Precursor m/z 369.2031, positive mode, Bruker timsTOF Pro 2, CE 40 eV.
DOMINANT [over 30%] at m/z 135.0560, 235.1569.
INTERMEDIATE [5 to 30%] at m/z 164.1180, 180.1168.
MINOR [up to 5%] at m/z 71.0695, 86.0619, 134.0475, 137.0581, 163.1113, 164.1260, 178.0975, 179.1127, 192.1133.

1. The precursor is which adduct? [M+H]+
2. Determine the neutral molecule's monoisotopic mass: 368.1961
3. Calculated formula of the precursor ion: C19H25N6O2+
4. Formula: C19H24N6O2
5. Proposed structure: Cc1ccc(NC(=O)N2CCOC(c3ccnc(N4CCCC4)n3)C2)cn1
